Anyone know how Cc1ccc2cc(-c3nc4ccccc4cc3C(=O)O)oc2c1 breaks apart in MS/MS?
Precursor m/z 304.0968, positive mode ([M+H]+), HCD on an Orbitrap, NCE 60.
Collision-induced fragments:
119.0490 2 [C8H7O+]; 202.0776 4; 203.0853 3; 217.0885 3 [C16H11N+]; 228.0807 4 [C17H10N+]; 229.0886 10 [C17H11N+]
230.0962 100 [C17H12N+]; 243.0677 4 [C17H9NO+]; 257.0833 3 [C18H11NO+]; 258.0911 52 [C18H12NO+]; 261.0782 4 [C17H11NO2+]; 286.0862 7 [C19H12NO2+]
